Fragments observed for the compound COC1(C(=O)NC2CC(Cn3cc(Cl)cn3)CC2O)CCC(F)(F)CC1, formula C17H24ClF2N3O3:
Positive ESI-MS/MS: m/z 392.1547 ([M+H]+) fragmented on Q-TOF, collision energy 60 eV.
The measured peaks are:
75.9953:2 77.0391:87[C6H5+] 79.0547:96[C6H7+] 94.0658:3 95.0295:6[C6H4F+] 96.0811:18[C6H10N+] 97.0453:100[C6H6F+] 99.0612:5[C6H8F+] 103.0061:39[C3H4ClN2+] 109.0649:5[C7H9O+] 115.0061:5[C4H4ClN2+] 117.0514:79[C6H7F2+] 122.0601:3[C7H8NO+] 129.0716:20[C7H10FO+] 145.0466:16[C7H7F2O+] 149.0776:22[C7H11F2O+]
